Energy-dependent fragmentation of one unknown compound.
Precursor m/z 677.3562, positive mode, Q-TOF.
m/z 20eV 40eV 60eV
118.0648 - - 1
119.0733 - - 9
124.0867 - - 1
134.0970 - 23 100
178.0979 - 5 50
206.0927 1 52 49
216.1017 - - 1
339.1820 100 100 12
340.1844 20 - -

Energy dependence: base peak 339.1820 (C19H23N4O2+) at low CE -> 134.0970 (C9H12N+) at high CE.
1. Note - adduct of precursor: [2M+H]+
2. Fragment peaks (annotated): 339.1820 C19H23N4O2+, 206.0927 C10H12N3O2+, 178.0979 C9H12N3O+, 134.0970 C9H12N+
3. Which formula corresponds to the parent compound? C19H22N4O2
4. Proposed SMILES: CCc1ccccc1N1CC(C(=O)N2CCCc3n[nH]cc32)CC1=O
